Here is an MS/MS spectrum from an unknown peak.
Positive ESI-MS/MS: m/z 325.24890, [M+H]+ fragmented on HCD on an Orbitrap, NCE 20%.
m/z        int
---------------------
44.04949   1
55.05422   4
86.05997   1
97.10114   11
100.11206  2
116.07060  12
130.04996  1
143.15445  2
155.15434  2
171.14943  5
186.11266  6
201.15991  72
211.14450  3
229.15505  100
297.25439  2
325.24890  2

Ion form [M+H]+; neutral M computed as 325.24890 - 1.0073 = 324.2416.
At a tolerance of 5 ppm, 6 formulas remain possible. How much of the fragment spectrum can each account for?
C18H32N2O3 +1.0 ppm, 100%
C11H32N8OS -1.1 ppm, 59%
C16H34F2N2S +1.7 ppm, 58%
C15H33FN2O4 -2.5 ppm, 2%
C12H33N6O2P +4.2 ppm, 50%
C18H32N2O3 accounts for m/z 201.15991 as C10H21N2O2+, something the runner-up C11H32N8OS cannot do.
C18H32N2O3 explains the most fragment signal, so it is taken as the formula (+1.0 ppm, 4 rings plus double bonds).
Diagnostic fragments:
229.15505 C11H21N2O3+, loss of C7H12
201.15991 C10H21N2O2+, loss of C8H12O
186.11266 C9H16NO3+, loss of C9H17N
171.14943 C9H19N2O+, loss of C9H14O2
116.07060 C5H10NO2+, loss of C13H23NO
97.10114 C7H13+, loss of C11H20N2O3
55.05422 C4H7+, loss of C14H26N2O3
Best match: CC(C)CC1C(=O)NCCCN1C(=O)COC1CCC(C)CC1 [C18H32N2O3]
